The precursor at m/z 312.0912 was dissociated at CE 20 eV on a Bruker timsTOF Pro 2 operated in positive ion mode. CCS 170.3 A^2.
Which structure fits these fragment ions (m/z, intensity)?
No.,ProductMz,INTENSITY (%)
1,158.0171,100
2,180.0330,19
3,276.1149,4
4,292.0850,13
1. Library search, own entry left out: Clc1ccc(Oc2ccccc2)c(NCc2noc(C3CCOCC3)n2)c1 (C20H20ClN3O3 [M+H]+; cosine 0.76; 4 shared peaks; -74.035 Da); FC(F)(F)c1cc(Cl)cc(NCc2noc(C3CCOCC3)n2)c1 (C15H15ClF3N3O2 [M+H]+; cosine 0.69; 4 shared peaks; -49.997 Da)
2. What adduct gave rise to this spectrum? [M+H]+
3. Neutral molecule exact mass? 311.0837
4. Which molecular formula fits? C14H15ClFN3O2
5. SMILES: Fc1cccc(Cl)c1NCc1noc(C2CCOCC2)n1
